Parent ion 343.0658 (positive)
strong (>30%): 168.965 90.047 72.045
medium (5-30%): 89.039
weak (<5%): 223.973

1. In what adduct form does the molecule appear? [M+H]+
2. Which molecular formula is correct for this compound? C14H19BrN2O3
3. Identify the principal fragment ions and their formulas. 168.965 C7H6Br+; 90.047 C7H6+; 72.045 C3H6NO+
4. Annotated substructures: ester; methoxy; urea; benzene ring; aryl bromide
5. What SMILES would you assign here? COC(=O)CCN(Cc1cccc(Br)c1)C(=O)N(C)C
6. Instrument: Bruker timsTOF Pro 2
7. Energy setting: 60 eV
8. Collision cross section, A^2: 164.2
